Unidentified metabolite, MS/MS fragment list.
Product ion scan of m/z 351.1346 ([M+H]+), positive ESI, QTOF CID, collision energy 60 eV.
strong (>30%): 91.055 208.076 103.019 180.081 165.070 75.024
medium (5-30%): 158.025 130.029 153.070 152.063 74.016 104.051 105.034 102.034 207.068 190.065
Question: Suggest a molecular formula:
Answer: C20H18N2O4
Question: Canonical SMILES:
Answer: c1(CN2C(=O)c3ccc(C(=O)N4CCOCC4)cc3C2=O)ccccc1
